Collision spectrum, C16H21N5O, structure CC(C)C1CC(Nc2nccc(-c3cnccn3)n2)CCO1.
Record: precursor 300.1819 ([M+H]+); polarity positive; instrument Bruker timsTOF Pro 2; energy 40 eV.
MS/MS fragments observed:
s over 30% at m/z 174.0784 [C8H8N5+],200.0940 [C10H10N5+],212.0939 [C11H10N5+].
m 5 to 30% at m/z 81.0714 [C6H9+],109.1021 [C8H13+],132.0565 [C7H6N3+],133.0642.
w up to 5% at m/z 147.0671,157.0517 [C8H5N4+],158.0590,159.0670 [C8H7N4+],186.0779 [C9H8N5+].
CCS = 174.1
